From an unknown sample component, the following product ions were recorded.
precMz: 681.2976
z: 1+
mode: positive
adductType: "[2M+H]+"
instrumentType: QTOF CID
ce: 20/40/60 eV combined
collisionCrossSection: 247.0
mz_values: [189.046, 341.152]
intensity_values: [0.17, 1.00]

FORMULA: C17H17FN6O
SMILES: CCc1nnc2n1CCN(C(=O)c1ccc(-n3cccn3)c(F)c1)C2
